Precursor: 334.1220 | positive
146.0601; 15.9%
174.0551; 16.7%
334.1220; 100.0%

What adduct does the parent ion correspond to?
[M+H]+
Determine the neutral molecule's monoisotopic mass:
333.1147
Formula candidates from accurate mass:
C16H19N3O3S (0.0 ppm), C24H15NO (-1.9 ppm), C9H22ClFN5O3P (+4.3 ppm); 35 CHNOPSFCl formulas within 5 ppm
Which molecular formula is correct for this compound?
C16H19N3O3S
Substructures:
amide; sulfonamide; benzene ring; pyridine; piperazine
Enter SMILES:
CCS(=O)(=O)N1CCN(C(=O)c2nccc3ccccc23)CC1
Which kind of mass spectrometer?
Orbitrap ID-X
CE:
NCE 20%
